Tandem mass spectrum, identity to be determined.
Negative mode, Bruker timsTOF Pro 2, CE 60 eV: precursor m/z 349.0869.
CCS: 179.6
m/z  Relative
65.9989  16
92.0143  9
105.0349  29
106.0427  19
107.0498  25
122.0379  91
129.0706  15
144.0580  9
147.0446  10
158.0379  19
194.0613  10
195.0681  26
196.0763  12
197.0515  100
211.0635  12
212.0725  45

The [M-H]- assignment implies a neutral mass of 349.0869 + 1.0073 = 350.0942 Da.
Formula: C16H18N2O5S, +1.5 ppm, RDBE 9 (one of 114 candidates at 10 ppm).
Reading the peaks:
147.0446 C9H7O2-, loss of C7H10N2O3S
107.0498 C7H7O-, loss of C9H10N2O4S
106.0427 C7H6O-, loss of C9H11N2O4S
105.0349 C7H5O-, loss of C9H12N2O4S
Matched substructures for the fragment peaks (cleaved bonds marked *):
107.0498 *c1cc(C)ccc1O
106.0427 *c1cc(C)ccc1O
105.0349 *c1cc(C)ccc1O
On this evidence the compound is 2-[3-(2-hydroxy-5-methylbenzenesulfonamido)phenoxy]-N-methylacetamide (C16H18N2O5S), SMILES CNC(=O)COc1cccc(NS(=O)(=O)c2cc(C)ccc2O)c1.
